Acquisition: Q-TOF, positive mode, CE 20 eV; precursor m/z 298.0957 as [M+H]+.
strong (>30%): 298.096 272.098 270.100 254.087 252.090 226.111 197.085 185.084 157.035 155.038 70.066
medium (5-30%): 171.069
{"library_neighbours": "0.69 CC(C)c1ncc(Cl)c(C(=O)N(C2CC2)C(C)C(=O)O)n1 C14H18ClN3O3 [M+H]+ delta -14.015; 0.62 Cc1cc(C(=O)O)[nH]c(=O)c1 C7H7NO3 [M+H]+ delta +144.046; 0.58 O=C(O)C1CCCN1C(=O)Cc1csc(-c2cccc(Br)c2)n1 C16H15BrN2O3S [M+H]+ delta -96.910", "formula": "C13H16ClN3O3", "fragments": "270.100 C12H17ClN3O2+, 252.090 C12H15ClN3O+, 226.111 C11H17ClN3+, 155.038 C7H8ClN2+, 70.066 C4H8N+", "smiles": "CC(C)c1ncc(Cl)c(C(=O)N(CC(=O)O)C2CC2)n1"}
